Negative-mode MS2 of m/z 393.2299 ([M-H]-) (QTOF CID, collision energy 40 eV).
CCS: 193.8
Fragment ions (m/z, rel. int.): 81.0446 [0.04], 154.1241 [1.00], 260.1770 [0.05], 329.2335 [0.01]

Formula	C20H31FN4O3
Groups	carboxylic acid, amide, tertiary amine, pyrrolidine, imidazole
Smiles	CN(CC1CC(F)CN1Cc1nccn1C)C(=O)C1(C(=O)O)CCCCCC1
